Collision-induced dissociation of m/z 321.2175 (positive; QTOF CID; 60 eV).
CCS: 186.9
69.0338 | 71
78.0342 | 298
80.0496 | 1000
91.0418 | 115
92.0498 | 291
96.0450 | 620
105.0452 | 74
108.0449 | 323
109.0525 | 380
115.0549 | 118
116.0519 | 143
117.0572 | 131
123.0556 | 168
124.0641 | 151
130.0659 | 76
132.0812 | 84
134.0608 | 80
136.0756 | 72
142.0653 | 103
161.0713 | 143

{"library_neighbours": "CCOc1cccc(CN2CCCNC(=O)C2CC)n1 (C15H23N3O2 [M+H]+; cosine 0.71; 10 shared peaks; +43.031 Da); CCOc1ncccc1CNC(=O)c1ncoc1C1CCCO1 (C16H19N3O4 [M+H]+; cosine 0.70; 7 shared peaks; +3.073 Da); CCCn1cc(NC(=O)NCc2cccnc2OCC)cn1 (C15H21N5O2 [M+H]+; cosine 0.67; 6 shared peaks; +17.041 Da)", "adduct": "[M+H]+", "neutral_mass": "320.2100", "formula": "C18H28N2O3", "groups": "secondary amine; pyridine", "smiles": "CC1(C)CC(NCc2ccnc(OC3CCOC3)c2)C(C)(C)O1"}
